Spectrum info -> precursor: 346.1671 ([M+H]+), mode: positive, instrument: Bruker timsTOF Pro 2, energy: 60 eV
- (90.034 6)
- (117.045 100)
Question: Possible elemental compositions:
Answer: C20H19N5O (+2.5 ppm), C10H25F2N7S2 (+5.0 ppm), C11H25ClFN5O4 (+5.5 ppm), C17H23N5OS (-7.3 ppm), C11H22F3N5O4 (-7.4 ppm); 46 CHNOPSFCl formulas within 10 ppm
Question: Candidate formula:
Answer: C20H19N5O
Question: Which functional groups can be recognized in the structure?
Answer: amide; pyridine; piperidine
Question: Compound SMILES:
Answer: C1CC(c2c[nH]c3ncccc23)CCN1C(=O)c1ccc2cc[nH]c2n1
Question: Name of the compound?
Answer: 4-{1H-pyrrolo[2,3-b]pyridin-3-yl}-1-{1H-pyrrolo[2,3-b]pyridine-6-carbonyl}piperidine
